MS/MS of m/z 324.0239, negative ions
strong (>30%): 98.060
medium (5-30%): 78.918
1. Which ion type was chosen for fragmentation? [M-H]-
2. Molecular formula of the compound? C14H16BrNO3
3. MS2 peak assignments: 98.060 C5H8NO-; 78.918 Br-
4. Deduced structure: CC1CC1C(=O)NC(CC(=O)O)c1cccc(Br)c1
5. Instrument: Bruker timsTOF Pro 2
6. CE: 40 eV
7. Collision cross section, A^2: 173.2
